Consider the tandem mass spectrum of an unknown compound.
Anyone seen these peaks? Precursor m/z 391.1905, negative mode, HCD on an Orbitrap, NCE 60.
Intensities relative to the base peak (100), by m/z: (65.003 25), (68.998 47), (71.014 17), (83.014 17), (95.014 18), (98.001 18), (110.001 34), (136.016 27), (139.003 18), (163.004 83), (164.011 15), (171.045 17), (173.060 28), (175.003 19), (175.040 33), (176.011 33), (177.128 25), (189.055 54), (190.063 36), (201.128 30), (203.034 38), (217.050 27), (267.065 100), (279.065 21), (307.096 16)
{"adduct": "[M-H]-", "formula": "C25H28O4", "smiles": "CC(C)=CCCC(C)=CCc1c(O)cc(O)c2c1OC(c1ccccc1)CC2=O", "name": "8-[(2E)-3,7-dimethylocta-2,6-dienyl]-5,7-dihydroxy-2-phenyl-2,3-dihydrochromen-4-one", "reported_from": "Helichrysum hyphocephalum, Boesenbergia rotunda"}
